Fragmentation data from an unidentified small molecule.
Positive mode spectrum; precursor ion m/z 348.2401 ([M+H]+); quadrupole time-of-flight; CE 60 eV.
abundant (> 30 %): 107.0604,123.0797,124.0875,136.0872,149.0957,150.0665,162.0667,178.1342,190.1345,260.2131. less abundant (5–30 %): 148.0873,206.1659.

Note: [M+H]+ assumed; M = 348.2401 - 1.0073 = 347.2328 Da.
Mass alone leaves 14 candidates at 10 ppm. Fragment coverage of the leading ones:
C18H29N5O2 +2.0 ppm, 100%
C13H30ClN9 +4.5 ppm, 36%
C13H27F2N9 -8.4 ppm, 84%
C16H28F3N5 +9.1 ppm, 73%
C23H29N3 -9.6 ppm, 84%
For C18H29N5O2, m/z 162.0667 corresponds to C8H8N3O+; C23H29N3 offers no such fragment.
best_formula=C18H29N5O2 ppm_error=+2.0 rdbe=7
Breaking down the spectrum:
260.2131 C16H26N3+, loss of C2H4N2O2
190.1345 C11H16N3+, loss of C7H14N2O2
178.1342 C10H16N3+, loss of C8H14N2O2
162.0667 C8H8N3O+, loss of C10H22N2O
150.0665 C7H8N3O+, loss of C11H22N2O
136.0872 C7H10N3+, loss of C11H20N2O2
107.0604 C6H7N2+, loss of C12H23N3O2
Fragment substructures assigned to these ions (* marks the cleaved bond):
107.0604 *Nc1cnc(*)c(C)c1
Answer: C18H29N5O2, CCCC(NC(N)=O)C(=O)Nc1cnc(N2CCCCC2C)c(C)c1
